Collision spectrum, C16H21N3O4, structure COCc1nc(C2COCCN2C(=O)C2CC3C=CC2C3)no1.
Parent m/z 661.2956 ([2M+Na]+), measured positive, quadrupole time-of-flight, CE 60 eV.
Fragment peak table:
big peaks [30-100%]: 276.095 [C11H15N3NaO4+]
mid-size peaks [5-30%]: 135.095, 163.054, 262.096 [C14H13N3NaO+]
CCS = 238.0
